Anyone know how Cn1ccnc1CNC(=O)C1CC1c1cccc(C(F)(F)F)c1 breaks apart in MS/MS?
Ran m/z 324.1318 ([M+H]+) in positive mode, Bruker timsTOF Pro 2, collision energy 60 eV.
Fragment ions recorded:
s > 30 %: 95.0615; 144.0579; 165.0517; 195.0427 [C11H6F3+]
m 5–30 %: 115.0554; 116.0628; 127.0551; 145.0476; 159.0423 [C8H6F3+]; 164.0444; 175.0361; 193.0468 [C11H7F2O+]
